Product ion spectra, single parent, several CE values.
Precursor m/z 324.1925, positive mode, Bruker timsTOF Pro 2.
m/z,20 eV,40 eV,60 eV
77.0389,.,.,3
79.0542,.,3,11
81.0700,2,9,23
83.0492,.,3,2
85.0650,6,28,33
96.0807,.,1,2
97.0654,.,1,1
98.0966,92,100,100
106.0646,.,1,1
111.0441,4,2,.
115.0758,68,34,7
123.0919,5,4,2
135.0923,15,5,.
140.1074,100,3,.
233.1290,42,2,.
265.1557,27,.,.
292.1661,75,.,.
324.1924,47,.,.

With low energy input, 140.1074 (C8H14NO+) is the prominent product ion; with high energy input, 98.0966 (C6H12N+) is.
- PRECURSOR_TYPE: [M+H]+
- Which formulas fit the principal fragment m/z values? 292.1661 C15H22N3O3+, 265.1557 C14H21N2O3+, 233.1290 C13H17N2O2+, 140.1074 C8H14NO+, 135.0923 C8H11N2+, 115.0758 C6H11O2+, 98.0966 C6H12N+, 85.0650 C5H9O+
- Neutral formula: C16H25N3O4
- What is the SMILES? COC1(c2nc(C3(NC(C)=O)CCCCC3)no2)CCOCC1
